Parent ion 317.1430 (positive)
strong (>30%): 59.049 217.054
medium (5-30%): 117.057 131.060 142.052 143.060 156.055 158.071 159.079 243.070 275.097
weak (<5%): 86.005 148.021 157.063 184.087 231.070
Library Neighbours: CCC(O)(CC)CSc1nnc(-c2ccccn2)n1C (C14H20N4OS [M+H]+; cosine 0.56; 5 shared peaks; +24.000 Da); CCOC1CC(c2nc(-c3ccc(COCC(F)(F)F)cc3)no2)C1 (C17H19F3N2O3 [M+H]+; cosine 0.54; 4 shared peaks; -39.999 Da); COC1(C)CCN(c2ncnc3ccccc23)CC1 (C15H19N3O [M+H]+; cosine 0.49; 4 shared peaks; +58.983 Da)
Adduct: [M+H]+
Formula: C16H20N4OS
Fragments: 243.070 C12H11N4S+; 217.054 C10H9N4S+; 59.049 C3H7O+
Smiles: COCCn1c(SC(C)C)nnc1-c1c[nH]c2ccccc12
Instrument: Orbitrap ID-X
Collision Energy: NCE 60
